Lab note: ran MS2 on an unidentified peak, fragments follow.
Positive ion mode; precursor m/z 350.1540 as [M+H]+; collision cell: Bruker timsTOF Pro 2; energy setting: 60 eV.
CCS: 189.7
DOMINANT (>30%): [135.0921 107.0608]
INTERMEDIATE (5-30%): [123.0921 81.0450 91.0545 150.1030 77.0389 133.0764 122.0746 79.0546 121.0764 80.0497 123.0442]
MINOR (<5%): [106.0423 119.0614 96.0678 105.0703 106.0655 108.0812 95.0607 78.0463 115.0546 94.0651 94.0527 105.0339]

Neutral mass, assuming [M+H]+: 350.1540 - 1.0073 = 349.1467 Da.
Tolerance 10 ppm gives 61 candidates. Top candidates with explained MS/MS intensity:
C17H21ClFN5 -0.7 ppm, 100%
C12H18F3N7O2 -2.0 ppm, 100%
C17H23N3O3S +2.0 ppm, 100%
C13H22F2N5O2P -3.4 ppm, 100%
C15H20FN7S -5.1 ppm, 100%
Fragments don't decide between C17H23N3O3S and C17H21ClFN5 here. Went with C17H23N3O3S (+2.0 ppm, RDBE 8).
Going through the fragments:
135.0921 C8H11N2+, loss of C9H13NO3S
123.0921 C7H11N2+, loss of C10H13NO3S
107.0608 C6H7N2+, loss of C11H17NO3S
91.0545 C7H7+, loss of C10H17N3O3S
81.0450 C4H5N2+, loss of C13H19NO3S
Pieces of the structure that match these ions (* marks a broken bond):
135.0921 *Cc1cnn2c1CCCC2
123.0921 *c1cnn2c1CCCC2
91.0545 *c1ccc(*)c(C)c1
With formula C17H23N3O3S, the structure that explains the spectrum is CCOc1ccc(S(=O)(=O)NCc2cnn3c2CCCC3)cc1C.
